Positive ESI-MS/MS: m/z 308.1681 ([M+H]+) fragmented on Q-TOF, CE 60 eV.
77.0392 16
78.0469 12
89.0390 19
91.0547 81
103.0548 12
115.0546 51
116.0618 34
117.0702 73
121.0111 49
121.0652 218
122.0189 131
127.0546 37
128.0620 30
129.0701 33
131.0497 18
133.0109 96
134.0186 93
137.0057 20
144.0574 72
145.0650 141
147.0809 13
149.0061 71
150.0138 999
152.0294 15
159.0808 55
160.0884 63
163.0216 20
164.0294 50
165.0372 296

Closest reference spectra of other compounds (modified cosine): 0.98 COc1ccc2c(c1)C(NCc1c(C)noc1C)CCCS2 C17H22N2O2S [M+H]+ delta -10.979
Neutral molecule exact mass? 307.1606
So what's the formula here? C17H25NO2S
Give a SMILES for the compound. C(CO)C1(CNC2CCCSc3ccc(OC)cc32)CC1
